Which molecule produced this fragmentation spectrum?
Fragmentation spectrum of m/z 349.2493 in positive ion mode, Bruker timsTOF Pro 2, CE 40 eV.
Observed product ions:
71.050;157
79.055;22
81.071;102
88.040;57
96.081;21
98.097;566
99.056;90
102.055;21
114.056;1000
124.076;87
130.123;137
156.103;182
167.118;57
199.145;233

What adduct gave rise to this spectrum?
[M+H]+
Neutral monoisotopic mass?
348.2413
Parent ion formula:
C20H33N2O3+
Major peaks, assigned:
199.145 C10H19N2O2+; 156.103 C8H14NO2+; 130.123 C7H16NO+; 114.056 C5H8NO2+; 99.056 C4H7N2O+; 98.097 C6H12N+; 81.071 C6H9+; 71.050 C4H7O+
What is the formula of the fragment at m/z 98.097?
C6H12N+
Lost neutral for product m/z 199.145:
C10H14O
Predicted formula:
C20H32N2O3
Number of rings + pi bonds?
6
Detected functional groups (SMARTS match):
methoxy; urea; benzene ring; piperidine
Structural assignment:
COC1CCN(C(=O)NCCOc2ccc(C(C)(C)C)cc2)C(C)C1
